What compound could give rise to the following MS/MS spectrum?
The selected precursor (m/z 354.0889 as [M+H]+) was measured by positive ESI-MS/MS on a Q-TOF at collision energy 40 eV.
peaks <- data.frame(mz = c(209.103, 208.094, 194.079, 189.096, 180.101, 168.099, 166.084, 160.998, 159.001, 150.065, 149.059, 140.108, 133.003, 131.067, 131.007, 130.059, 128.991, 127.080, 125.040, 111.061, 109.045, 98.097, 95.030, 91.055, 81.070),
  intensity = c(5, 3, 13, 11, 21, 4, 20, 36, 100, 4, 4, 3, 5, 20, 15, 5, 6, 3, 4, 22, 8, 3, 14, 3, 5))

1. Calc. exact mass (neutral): 353.0806
2. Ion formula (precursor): C15H17ClF4NO2+
3. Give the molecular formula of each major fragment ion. 180.101 C8H13F3N+; 166.084 C7H11F3N+; 131.067 C7H9F2+; 111.061 C7H8F+; 95.030 C6H4F+
4. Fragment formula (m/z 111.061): C7H8F+
5. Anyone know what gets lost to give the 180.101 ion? C7H4ClFO2
6. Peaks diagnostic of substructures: 109.045 = fluorobenzyl
7. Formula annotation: C15H16ClF4NO2
8. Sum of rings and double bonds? 6
9. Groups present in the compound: amide; benzene ring; trifluoromethyl; aryl fluoride; aryl chloride
10. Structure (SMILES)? O=C(COc1ccc(F)cc1Cl)NC1CCCCC1C(F)(F)F
